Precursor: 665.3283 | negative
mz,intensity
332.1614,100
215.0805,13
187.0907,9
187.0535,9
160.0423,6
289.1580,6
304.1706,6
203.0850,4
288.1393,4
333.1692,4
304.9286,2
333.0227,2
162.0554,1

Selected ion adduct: [2M-H]-. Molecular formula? C17H23N3O4. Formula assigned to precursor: C34H45N6O8-. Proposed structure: CC1Oc2c(cccc2C(=O)N(C)CC(=O)NC(C)(C)C)NC1=O. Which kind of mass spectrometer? Bruker timsTOF Pro 2. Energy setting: 60 eV. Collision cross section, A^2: 257.2.
